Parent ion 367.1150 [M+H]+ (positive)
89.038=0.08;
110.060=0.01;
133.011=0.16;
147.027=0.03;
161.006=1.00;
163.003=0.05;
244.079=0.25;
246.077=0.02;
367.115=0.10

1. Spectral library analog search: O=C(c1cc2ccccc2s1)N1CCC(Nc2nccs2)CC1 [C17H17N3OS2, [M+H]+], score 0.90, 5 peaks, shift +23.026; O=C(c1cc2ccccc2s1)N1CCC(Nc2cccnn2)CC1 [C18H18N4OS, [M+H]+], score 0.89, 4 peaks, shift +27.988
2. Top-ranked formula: C17H22N2O3S2
3. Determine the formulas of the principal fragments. 244.079 C14H14NOS+, 161.006 C9H5OS+, 133.011 C8H5S+
4. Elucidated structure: CCN(C1CCN(C(=O)c2cc3ccccc3s2)CC1)S(C)(=O)=O
5. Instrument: Bruker timsTOF Pro 2
6. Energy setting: stepped 20/40/60 eV
7. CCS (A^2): 184.8
